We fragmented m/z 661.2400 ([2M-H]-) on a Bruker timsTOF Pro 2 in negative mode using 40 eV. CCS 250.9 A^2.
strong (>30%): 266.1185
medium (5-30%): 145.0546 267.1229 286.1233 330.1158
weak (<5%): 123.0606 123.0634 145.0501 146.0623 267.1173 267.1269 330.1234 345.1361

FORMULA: C18H18FNO4
FRAGMENTS: 266.1185 C17H16NO2-
NAME: 4-{[2-(2-fluorophenyl)propanamido]methyl}-2-methoxybenzoic acid
SMILES: COc1cc(CNC(=O)C(C)c2ccccc2F)ccc1C(=O)O
